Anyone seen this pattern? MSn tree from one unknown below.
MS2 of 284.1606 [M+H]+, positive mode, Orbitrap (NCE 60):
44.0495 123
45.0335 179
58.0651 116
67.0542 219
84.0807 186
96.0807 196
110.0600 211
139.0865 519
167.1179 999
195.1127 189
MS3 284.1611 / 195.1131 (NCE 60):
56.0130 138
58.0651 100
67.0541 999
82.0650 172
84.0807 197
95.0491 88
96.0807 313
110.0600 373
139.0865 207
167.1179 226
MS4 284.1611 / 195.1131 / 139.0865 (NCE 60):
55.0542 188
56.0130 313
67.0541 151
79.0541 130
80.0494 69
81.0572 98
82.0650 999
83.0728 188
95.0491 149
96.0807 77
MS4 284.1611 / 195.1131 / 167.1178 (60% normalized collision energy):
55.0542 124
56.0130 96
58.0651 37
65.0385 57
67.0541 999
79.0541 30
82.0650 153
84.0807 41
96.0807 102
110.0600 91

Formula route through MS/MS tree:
C13H22N3O4+, minus C3H7NO2 gives C10H15N2O2+, minus C3H4O gives C7H11N2O+
C13H22N3O4+, minus C3H7NO2 gives C10H15N2O2+, minus CO gives C9H15N2O+
Formula: C13H21N3O4
Smiles: COCC(=O)NCCCN1C(=O)NC2(CCCC2)C1=O
